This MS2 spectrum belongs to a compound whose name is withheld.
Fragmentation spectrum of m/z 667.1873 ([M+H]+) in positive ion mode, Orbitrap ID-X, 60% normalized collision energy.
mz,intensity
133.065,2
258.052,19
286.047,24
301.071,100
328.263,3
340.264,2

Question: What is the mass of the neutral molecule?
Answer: 666.1796
Question: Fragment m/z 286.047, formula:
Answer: C15H10O6+
Question: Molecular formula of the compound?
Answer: C30H34O17
Question: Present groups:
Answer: ester, phenol, alcohol, methoxy, glycoside, benzene ring
Question: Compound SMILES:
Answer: COc1ccc(-c2cc(=O)c3c(O)cc(OC4OC(CO)C(O)C(O)C4OC4OC(COC(C)=O)C(O)C(O)C4O)c(O)c3o2)cc1
Question: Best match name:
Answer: 7-[2-O-(6-O-Acetyl-beta-D-allopyranosyl)-beta-D-glucopyranosyloxy]-5,8-dihydroxy-4'-methoxyflavone
